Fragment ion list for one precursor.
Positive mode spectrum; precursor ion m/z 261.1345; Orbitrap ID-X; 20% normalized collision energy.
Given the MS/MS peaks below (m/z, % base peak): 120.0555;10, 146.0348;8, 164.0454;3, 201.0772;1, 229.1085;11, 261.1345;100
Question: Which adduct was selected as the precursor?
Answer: [M+H]+
Question: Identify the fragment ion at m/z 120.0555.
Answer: C6H6N3+
Question: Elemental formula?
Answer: C13H16N4O2
Question: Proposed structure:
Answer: COC1(CNC(=O)c2cnc3cccnn23)CCC1
